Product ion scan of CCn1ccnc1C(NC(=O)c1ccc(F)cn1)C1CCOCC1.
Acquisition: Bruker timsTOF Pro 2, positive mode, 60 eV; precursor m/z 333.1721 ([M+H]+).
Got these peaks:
# MZ,relative abundance (%),ion
82.054,29,C4H6N2+
119.062,29,
120.069,31,
133.077,35,
135.093,64,
147.093,35,
161.108,49,
163.124,100,
